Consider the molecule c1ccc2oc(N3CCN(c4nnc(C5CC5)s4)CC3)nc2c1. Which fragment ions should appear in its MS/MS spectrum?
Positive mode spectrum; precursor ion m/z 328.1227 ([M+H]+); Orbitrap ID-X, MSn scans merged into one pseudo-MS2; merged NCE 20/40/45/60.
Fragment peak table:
58.995: 4, 65.038: 5, 68.049: 6, 71.990: 4, 74.006: 4, 125.017: 7, 134.060: 5, 161.071: 22, 168.059: 27, 187.087: 4, 194.075: 15, 328.122: 100
